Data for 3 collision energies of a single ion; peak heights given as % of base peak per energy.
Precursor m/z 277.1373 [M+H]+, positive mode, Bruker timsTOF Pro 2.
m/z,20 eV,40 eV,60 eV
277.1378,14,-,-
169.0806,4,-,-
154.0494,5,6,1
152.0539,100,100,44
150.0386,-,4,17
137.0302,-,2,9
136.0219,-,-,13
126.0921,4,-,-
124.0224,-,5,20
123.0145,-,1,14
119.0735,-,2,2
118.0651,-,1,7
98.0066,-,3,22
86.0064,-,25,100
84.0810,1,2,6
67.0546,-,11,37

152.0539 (C8H10NS+) rules the low-energy spectrum, and 86.0064 (C3H4NS+) rules the high-energy one.
formula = C15H20N2OS
smiles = O=C(CC1C=CCC1)NC1(c2nccs2)CCCC1
